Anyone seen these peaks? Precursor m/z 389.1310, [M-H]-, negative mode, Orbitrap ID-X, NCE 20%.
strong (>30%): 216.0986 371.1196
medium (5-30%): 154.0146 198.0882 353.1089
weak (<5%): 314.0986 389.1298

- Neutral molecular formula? C14H22N4O9
- Identify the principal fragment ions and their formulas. 371.1196 C14H19N4O8-, 353.1089 C14H17N4O7-, 216.0986 C8H14N3O4-, 198.0882 C8H12N3O3-, 154.0146 C6H4NO4-
- Resolved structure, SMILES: CC(N)C(=O)NC(CCC(=O)O)C(=O)NC(CC(=O)O)C(=O)NCC(=O)O
- Best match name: Epitalon
